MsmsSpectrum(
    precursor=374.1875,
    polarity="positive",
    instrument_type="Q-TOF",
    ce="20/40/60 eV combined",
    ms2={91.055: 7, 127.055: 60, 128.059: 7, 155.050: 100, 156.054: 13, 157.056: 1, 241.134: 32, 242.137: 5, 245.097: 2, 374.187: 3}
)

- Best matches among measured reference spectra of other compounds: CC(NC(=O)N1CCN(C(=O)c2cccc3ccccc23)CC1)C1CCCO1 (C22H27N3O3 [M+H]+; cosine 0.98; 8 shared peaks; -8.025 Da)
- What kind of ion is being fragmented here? [M+H]+
- Which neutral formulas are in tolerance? C18H26F3N3S (+0.7 ppm), C23H23N3O2 (+3.2 ppm), C16H33Cl2NO4 (+4.2 ppm), C18H29FNO4P (-4.3 ppm); 67 CHNOPSFCl formulas within 10 ppm
- What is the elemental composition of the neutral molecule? C23H23N3O2
- Give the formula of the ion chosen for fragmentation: C23H24N3O2+
- Which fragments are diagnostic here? 91.055 = benzyl/tropylium
- Which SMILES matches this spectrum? O=C(NCc1ccccc1)N1CCN(C(=O)c2ccc3ccccc3c2)CC1
